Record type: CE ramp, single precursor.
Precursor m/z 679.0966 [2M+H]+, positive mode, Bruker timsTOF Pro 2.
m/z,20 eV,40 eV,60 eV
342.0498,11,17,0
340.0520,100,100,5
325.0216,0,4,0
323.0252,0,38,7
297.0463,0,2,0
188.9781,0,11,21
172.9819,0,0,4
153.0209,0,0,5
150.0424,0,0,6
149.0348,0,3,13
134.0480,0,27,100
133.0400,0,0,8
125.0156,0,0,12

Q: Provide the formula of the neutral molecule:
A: C14H14ClN3O3S
Q: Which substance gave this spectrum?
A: [3-(3-chloro-4-methylbenzenesulfonamido)phenyl]urea
Q: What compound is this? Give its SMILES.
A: Cc1ccc(S(=O)(=O)Nc2cccc(NC(N)=O)c2)cc1Cl
